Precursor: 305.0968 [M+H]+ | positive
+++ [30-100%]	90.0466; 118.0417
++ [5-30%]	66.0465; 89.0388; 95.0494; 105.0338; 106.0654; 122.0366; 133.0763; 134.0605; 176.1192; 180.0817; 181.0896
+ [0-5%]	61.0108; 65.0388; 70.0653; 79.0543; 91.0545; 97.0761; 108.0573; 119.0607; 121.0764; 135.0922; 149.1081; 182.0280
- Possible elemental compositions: C11H15F2N4O2P (-1.8 ppm), C8H16N8OS2 (+2.2 ppm), C23H12O (+2.3 ppm), C15H16N2O3S (+4.5 ppm), C15H16F4S (-4.5 ppm); 30 CHNOPSFCl formulas within 5 ppm
- Formula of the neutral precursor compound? C15H16N2O3S
- Fragment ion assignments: 118.0417 C8H6O+, 90.0466 C7H6+, 89.0388 C7H5+
- Annotation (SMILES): c1cc(CNc2ccc(S(C)(=O)=O)cc2)ccc1C(N)=O
- Which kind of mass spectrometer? Orbitrap ID-X
- Which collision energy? NCE 60%
